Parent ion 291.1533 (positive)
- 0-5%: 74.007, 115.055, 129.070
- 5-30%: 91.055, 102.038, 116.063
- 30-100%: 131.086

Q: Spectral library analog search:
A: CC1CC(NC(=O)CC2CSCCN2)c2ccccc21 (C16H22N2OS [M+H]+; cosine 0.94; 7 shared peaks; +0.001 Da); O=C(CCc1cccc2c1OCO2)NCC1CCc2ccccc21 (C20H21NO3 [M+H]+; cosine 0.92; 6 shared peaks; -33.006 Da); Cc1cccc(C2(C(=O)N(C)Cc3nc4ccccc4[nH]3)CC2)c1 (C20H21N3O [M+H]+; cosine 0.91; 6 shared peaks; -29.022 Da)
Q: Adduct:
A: [M+H]+
Q: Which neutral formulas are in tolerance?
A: C13H23FN2O2S (-1.4 ppm), C10H21F3N2O4 (+2.3 ppm), C16H22N2OS (+2.5 ppm), C9H19FN8S (+7.9 ppm); 23 CHNOPSFCl formulas within 10 ppm
Q: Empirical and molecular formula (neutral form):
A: C16H22N2OS
Q: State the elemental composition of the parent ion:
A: C16H23N2OS+
Q: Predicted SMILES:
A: N1CCSCC1CC(=O)NC1CCc2c(C)cccc21
Q: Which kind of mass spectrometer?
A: Bruker timsTOF Pro 2
Q: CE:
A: 40 eV
Q: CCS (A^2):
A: 178.9
